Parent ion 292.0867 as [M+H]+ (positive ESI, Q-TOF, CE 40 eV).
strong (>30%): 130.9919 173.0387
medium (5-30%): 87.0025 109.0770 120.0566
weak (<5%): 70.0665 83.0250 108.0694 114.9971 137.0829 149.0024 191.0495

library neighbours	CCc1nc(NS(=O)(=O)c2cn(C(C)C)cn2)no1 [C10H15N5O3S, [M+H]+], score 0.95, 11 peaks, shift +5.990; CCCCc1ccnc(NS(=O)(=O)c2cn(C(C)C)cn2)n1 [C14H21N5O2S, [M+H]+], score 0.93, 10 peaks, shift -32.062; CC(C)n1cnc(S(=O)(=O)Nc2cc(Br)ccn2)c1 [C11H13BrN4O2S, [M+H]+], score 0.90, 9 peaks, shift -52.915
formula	C12H13N5O2S
smiles	CC(C)n1cnc(S(=O)(=O)Nc2cc(C#N)ccn2)c1
